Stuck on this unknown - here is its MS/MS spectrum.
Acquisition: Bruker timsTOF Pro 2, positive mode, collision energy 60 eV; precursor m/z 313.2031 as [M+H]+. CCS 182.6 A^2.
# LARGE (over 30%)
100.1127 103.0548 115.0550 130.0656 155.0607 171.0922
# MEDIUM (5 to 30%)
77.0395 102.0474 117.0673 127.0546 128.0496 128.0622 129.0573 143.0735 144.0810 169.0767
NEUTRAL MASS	312.1950
PRECURSOR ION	C18H25N4O+
FRAGMENTS	171.0922 C11H11N2+, 155.0607 C10H7N2+, 100.1127 C6H14N+
DIAGNOSTIC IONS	77.0395 = phenyl
FORMULA	C18H24N4O
RDBE	9
GROUPS	urea, benzene ring, pyrazole
SMILES	CCCN(C(=O)NCc1cccc(-c2cnn(C)c2)c1)C1CC1
